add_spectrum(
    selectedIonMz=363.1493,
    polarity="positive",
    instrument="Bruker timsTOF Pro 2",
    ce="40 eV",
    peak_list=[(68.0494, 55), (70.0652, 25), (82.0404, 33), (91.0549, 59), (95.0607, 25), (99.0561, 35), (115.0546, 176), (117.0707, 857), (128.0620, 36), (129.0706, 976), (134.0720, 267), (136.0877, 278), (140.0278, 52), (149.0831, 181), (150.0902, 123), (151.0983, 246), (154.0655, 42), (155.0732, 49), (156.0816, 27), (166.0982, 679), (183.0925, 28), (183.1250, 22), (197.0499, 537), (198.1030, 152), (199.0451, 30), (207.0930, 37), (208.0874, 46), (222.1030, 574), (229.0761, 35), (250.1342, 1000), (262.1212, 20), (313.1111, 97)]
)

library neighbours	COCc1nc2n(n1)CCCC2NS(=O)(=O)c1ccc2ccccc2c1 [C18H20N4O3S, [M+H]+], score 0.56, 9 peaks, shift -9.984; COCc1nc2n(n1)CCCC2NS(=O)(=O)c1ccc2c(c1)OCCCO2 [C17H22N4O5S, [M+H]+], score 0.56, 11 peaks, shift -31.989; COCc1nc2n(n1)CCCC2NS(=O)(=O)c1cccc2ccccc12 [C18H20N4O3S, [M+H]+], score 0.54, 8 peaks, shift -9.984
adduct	[M+H]+
formula	C17H22N4O3S
fragments	197.0499 C7H9N4OS+, 166.0982 C8H12N3O+, 136.0877 C7H10N3+, 134.0720 C7H8N3+, 117.0707 C9H9+
diagnostic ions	91.0549 = benzyl/tropylium
name	N-[2-(methoxymethyl)-5H,6H,7H,8H-[1,2,4]triazolo[1,5-a]pyridin-8-yl]-2,3-dihydro-1H-indene-2-sulfonamide
smiles	O=S(=O)(NC1CCCn2nc(COC)nc21)C1Cc2ccccc2C1
